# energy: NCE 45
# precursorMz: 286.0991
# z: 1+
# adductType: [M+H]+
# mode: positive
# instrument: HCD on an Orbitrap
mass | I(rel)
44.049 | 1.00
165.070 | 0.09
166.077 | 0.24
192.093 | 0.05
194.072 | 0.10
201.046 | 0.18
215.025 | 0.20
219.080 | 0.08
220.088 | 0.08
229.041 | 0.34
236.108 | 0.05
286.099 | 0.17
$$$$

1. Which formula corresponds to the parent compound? C17H16ClNO
2. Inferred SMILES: c1cccc2c1C1CN(C)CC1c1cc(Cl)ccc1O2
3. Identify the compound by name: Asenapine
